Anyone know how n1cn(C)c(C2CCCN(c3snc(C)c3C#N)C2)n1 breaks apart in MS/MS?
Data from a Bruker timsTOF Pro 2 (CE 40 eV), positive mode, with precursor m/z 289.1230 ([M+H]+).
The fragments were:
[110.072, 84] | [123.079, 19] | [125.017, 21] | [136.087, 53] | [137.085, 23]
[138.103, 30] | [165.114, 89] | [166.044, 100]
Collision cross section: 164.8
